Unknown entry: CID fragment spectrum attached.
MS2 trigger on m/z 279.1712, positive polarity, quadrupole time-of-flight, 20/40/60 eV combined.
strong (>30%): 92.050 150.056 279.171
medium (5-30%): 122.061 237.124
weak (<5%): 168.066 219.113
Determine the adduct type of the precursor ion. [M+H]+
Report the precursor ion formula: C15H23N2O3+
Identify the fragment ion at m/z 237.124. C12H17N2O3+
What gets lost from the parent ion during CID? C3H6 (propene) to 237.124
Which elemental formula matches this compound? C15H22N2O3
Annotation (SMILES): COc1cc(C)cnc1C(=O)N1CCC(OC(C)C)C1
What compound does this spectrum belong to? 3-methoxy-5-methyl-2-[(3R)-3-(propan-2-yloxy)pyrrolidine-1-carbonyl]pyridine
